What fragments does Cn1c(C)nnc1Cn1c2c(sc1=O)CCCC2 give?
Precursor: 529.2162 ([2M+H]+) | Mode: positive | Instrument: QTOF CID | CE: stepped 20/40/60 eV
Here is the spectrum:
strong (>30%): 265.1122 [C12H17N4OS+]
medium (5-30%): 111.0790 110.0726 [C5H8N3+]
weak (<5%): 221.0845 [C10H13N4S+] 147.0685
Collision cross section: 218.9
